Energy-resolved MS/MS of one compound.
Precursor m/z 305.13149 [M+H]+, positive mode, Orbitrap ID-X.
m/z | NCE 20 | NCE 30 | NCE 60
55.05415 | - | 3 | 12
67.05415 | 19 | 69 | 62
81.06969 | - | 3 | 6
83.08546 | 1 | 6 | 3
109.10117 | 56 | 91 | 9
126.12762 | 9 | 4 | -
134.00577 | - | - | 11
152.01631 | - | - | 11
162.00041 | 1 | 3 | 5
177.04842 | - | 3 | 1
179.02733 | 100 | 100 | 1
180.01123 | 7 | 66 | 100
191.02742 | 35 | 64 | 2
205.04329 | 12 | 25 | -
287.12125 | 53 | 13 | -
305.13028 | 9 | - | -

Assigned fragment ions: 287.12125 C16H19N2OS+; 205.04329 C10H9N2OS+; 191.02742 C9H7N2OS+; 179.02733 C8H7N2OS+; 134.00577 C7H4NS+; 109.10117 C8H13+; 67.05415 C5H7+; 55.05415 C4H7+. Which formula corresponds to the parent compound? C16H20N2O2S. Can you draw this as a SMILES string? O=C(NCC(O)C1CCCCC1)c1nc2ccccc2s1.
